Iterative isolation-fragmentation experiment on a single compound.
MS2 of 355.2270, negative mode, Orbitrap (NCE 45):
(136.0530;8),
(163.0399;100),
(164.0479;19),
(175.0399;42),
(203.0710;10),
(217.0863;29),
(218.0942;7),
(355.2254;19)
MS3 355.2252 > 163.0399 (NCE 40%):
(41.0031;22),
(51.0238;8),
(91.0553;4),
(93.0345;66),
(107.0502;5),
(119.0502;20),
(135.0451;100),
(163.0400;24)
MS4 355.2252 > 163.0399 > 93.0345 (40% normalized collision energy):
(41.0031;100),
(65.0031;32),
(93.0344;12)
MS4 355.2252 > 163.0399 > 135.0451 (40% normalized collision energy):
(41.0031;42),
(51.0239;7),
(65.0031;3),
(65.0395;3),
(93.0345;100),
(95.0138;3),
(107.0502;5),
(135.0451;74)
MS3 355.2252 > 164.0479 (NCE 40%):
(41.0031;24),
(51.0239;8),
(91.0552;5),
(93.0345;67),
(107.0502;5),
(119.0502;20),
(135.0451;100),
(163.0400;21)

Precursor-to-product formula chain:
C23H31O3- -(C14H24)-> C9H7O3- -(C3H2O2)-> C6H5O-
C23H31O3- -(C14H24)-> C9H7O3- -(CO)-> C8H7O2-
C23H31O3- -(C14H23)-> C9H8O3-
Adduct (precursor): [M-H]-
Chemical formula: C23H32O3
Which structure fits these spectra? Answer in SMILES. CC(C)=CCCC(C)=CCCC(C)=CCc1c(O)cc(C)c(C=O)c1O
Identified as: Ilicicolin B
